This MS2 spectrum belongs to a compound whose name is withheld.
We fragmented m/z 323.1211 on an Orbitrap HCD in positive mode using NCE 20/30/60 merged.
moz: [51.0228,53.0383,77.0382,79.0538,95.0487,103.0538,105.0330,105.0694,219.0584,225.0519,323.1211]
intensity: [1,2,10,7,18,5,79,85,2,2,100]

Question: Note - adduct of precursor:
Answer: [M+H]+
Question: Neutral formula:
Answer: C19H18N2OS
Question: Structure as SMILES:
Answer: Cc1csc(=NC(=O)c2ccccc2)n1CCc1ccccc1
